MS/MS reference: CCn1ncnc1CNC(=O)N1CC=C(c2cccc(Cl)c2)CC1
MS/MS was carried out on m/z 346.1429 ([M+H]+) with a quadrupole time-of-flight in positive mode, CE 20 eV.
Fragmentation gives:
110.072 8
153.078 100
194.074 52
346.142 4
